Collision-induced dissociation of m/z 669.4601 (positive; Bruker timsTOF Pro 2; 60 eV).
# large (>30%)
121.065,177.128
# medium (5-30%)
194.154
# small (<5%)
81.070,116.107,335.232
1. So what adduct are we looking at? [2M+H]+
2. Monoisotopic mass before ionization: 334.2256
3. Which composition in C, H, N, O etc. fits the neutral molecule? C19H30N2O3
4. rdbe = 6
5. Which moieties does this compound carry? alcohol, urea, benzene ring
6. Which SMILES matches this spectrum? C1(NC(=O)NCCc2ccc(OCC(C)C)cc2)CCC(O)CC1
